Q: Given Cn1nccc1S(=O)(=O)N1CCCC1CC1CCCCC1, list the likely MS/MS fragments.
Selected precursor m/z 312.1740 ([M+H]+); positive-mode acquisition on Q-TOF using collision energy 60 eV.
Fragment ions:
strong (>30%): 81.045 82.053 83.060
medium (5-30%): 79.054 79.980 97.040 145.007 162.034
Collision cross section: 177.2
